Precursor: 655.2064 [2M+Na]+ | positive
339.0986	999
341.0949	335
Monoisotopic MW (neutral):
316.1091
Which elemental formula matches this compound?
C16H17ClN4O
Which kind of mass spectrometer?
Bruker timsTOF Pro 2
Which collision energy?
stepped 20/40/60 eV
